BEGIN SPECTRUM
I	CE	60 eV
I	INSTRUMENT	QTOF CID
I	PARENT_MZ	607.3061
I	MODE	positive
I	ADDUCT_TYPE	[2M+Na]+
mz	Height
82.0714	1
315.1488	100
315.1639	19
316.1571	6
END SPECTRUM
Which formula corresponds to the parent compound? C16H21FN2O2.
